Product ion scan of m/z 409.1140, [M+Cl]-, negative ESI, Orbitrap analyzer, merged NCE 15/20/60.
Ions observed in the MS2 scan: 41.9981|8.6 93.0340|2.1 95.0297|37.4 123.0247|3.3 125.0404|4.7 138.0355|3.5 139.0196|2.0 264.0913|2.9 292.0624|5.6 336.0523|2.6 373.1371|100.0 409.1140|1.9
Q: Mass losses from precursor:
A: ClH (hydrogen chloride) to 373.1371
Q: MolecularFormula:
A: C20H20F2N2O3
Q: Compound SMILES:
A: O=C(NOCc1ccc(F)cc1)C1CCCN(C(=O)c2ccc(F)cc2)C1
